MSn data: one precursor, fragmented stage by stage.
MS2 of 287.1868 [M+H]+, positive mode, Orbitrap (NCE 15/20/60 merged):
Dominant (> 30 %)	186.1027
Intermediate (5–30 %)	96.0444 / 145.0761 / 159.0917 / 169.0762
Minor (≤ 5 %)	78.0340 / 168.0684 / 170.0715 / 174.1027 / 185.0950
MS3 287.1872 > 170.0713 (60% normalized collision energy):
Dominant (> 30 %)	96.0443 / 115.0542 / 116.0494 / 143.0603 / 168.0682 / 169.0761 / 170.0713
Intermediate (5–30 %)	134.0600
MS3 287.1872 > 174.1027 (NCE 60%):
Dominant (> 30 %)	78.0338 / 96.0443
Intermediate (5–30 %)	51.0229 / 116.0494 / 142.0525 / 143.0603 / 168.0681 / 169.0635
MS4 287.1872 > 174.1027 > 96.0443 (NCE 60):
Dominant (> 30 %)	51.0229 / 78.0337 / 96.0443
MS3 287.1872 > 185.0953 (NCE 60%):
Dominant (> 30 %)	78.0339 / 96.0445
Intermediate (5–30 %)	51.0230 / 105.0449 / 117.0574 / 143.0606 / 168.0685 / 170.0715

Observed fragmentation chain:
C16H23N4O+ -(C6H15NO)-> C10H8N3+
C16H23N4O+ -(C6H11NO)-> C10H12N3+
Formula: C16H22N4O
Smiles: c1(CNCC2CCCO2)c(C)nn(-c2ccccn2)c1C
